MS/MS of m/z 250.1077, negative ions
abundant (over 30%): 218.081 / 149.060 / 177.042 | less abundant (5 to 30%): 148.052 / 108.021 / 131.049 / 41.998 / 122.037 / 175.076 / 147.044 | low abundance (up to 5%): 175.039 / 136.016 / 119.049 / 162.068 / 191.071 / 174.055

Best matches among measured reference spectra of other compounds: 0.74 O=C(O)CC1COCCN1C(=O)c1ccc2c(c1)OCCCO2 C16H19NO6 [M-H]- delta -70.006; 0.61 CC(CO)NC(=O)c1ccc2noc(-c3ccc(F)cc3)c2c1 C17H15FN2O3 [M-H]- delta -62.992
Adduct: [M-H]-
What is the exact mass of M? 251.1158
Which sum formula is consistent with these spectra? C13H17NO4
Key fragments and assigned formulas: 218.081 C12H12NO3-, 177.042 C9H7NO3-, 149.060 C9H9O2-
Compound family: Benzene and substituted derivatives / Benzoic acids and derivatives
Functional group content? amide; phenol; alcohol; methoxy; benzene ring
SMILES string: C=CCc1cc(OC)c(O)c(C(=O)NCCO)c1
Assigned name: Alibendol
MS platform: Orbitrap ID-X
CE: 60% (normalized)
